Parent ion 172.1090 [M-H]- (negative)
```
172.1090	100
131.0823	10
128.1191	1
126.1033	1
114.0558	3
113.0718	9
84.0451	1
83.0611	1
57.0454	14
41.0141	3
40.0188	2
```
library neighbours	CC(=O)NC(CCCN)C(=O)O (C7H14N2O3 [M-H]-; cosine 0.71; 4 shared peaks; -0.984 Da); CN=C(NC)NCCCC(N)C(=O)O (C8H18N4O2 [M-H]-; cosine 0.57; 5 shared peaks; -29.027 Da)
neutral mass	173.1164
candidate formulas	C7H15N3O2 (-0.9 ppm)
formula	C7H15N3O2
fragments	113.0718 C5H9N2O-; 57.0454 C2H5N2-
rdbe	2
smiles	C(N)(CCCN=C(C)N)C(=O)O
name	N5-(1-Iminoethyl)ornithine
instrument	Orbitrap ID-X
collision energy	stepped or merged NCE 20/30/60
